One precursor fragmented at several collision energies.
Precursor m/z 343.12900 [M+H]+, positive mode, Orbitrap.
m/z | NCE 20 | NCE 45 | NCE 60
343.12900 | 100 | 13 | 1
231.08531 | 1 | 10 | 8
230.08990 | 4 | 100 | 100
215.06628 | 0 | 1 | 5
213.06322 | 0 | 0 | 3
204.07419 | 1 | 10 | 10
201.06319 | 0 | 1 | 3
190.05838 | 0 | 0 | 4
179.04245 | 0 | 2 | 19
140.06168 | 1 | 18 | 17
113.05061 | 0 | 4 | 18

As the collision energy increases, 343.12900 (C14H15F4N6+) gives way to 230.08990 (C10H11F3N3+) as the dominant ion.
- Determine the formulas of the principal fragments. 231.08531 C9H10F3N4+, 230.08990 C10H11F3N3+, 140.06168 C6H7FN3+
- Composition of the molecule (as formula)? C14H14F4N6
- In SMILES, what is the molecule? c1(N2CCN(c3nc(C)cc(C(F)(F)F)n3)CC2)ncncc1F
